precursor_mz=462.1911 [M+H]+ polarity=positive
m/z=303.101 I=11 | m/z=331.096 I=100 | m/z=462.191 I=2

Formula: C27H27NO6
Class: Organoheterocyclic compounds > Benzofurans
Smiles: Cc1oc2cc3oc(=O)c(CC(=O)NC(CC(C)C)C(=O)O)c(C)c3cc2c1-c1ccccc1
Name: EiM07-29288
Instrument: Orbitrap ID-X
Collision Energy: NCE 15%
